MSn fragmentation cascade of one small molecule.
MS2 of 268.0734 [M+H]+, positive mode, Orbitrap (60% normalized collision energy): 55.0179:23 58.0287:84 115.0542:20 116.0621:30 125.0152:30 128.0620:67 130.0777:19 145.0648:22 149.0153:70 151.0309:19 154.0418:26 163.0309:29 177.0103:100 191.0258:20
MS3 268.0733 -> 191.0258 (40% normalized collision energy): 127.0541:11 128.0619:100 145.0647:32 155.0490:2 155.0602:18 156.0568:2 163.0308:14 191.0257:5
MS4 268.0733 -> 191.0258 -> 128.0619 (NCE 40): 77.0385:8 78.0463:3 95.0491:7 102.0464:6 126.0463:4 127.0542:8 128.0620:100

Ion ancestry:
C13H15ClNO3+ -(C2H7NO2)-> C11H8ClO+ -(CClO)-> C10H8+
1. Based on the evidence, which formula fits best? C13H14ClNO3
2. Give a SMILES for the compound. CN1C(=O)CCC(C(=O)O)C1c1cccc(Cl)c1
